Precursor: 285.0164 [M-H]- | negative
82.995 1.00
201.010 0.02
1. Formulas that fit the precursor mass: C8H9F3N2O4S (+0.6 ppm), C14H10N2OS2 (+0.8 ppm), C8H8Cl2N8 (-4.3 ppm); 63 CHNOPSFCl formulas within 10 ppm
2. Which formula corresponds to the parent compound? C14H10N2OS2
3. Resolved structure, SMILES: O=C(Nc1ccc(-c2nccs2)cc1)c1cccs1
4. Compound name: N-[4-(1,3-thiazol-2-yl)phenyl]thiophene-2-carboxamide
5. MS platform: Bruker timsTOF Pro 2
6. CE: 40 eV
7. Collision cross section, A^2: 164.7
